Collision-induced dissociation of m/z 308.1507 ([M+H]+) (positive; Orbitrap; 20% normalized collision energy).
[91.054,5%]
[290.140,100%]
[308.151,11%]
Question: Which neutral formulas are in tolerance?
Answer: C17H17N5O (+0.4 ppm), C9H18F5N5O (+0.9 ppm), C14H18FN5O2 (-3.4 ppm), C12H17F4N5 (+4.6 ppm), C16H21NO5 (+4.7 ppm); 11 CHNOPSFCl formulas within 5 ppm
Question: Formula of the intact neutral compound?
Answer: C17H17N5O
Question: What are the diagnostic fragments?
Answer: 91.054 = benzyl/tropylium
Question: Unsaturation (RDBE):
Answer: 12
Question: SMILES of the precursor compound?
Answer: Nc1nc(NCc2ccccc2)nc(-c2ccccc2CO)n1
Question: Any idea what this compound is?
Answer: Ogerin
